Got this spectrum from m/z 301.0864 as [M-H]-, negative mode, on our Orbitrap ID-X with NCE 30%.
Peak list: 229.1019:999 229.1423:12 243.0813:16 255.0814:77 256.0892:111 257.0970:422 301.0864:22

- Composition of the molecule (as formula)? C20H14O3
- SMILES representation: O=C(O)c1ccccc1C(=O)c1ccc2c3c(cccc13)CC2
